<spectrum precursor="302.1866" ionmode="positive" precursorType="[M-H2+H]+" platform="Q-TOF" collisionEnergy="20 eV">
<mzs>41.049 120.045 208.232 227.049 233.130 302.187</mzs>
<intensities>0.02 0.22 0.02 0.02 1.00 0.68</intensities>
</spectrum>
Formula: C17H25N3O2
Precursor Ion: C17H24N3O2+
Fragments: 233.130 C13H17N2O2+; 120.045 C7H6NO+
Smiles: COC1CC(CN2CCCC2)N(C(=O)c2cccc(C)n2)C1
